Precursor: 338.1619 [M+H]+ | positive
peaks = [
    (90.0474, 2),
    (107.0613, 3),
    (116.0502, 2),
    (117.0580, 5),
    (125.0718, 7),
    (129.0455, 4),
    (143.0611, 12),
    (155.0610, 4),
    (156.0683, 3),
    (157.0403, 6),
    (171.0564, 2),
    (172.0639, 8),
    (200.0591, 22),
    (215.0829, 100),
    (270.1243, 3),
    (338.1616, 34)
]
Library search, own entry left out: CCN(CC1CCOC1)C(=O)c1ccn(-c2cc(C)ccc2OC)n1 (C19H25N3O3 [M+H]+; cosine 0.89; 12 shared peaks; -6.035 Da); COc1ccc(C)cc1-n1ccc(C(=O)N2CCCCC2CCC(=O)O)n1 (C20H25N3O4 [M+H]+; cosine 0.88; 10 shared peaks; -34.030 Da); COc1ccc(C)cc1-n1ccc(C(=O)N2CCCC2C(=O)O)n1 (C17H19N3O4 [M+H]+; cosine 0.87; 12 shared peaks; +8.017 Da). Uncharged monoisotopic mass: 337.1539. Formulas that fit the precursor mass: C10H21ClFN9O (+1.4 ppm), C18H19N5O2 (+2.2 ppm), C10H20F5N5O2 (+2.7 ppm), C17H24ClN3O2 (-3.2 ppm), C10H23N7O4S (+4.2 ppm); 37 CHNOPSFCl formulas within 10 ppm. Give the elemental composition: C18H19N5O2. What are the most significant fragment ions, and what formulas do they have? 215.0829 C12H11N2O2+, 200.0591 C9H6N5O+, 143.0611 C9H7N2+. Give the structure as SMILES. COc1ccc(C)cc1-n1ccc(C(=O)N2CC(n3cccn3)C2)n1. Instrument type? Bruker timsTOF Pro 2. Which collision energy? stepped 20/40/60 eV. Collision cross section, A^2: 260.4.
